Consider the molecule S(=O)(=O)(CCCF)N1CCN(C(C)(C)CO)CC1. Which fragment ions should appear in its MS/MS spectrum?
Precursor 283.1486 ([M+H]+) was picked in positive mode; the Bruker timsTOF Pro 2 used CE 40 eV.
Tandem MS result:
Ion m/z	Abund [%]	label
85.076	100	C4H9N2+
86.084	46	C4H10N2+
87.092	30	C4H11N2+
211.092	19	C7H16FN2O2S+
104.087	8
147.130	5
73.065	5	C4H9O+
127.124	3	C7H15N2+
Collision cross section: 162.6
